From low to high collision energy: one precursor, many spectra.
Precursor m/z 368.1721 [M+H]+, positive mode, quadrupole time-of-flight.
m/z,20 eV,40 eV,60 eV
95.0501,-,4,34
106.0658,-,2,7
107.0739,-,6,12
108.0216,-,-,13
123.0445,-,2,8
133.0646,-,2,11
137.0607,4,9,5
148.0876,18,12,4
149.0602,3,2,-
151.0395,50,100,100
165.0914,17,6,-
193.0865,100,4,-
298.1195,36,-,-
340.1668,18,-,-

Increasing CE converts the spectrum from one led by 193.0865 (C11H13O3+) to one led by 151.0395 (C8H7O3+).
{"fragments": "193.0865 C11H13O3+; 165.0914 C10H13O2+; 151.0395 C8H7O3+; 133.0646 C9H9O+; 107.0739 C7H9N+; 95.0501 C6H7O+", "formula": "C19H21N5O3", "smiles": "n1(-c2ccc(C)c(NC(=O)c3ccc(OC)cc3OCCC)c2)cnnn1"}
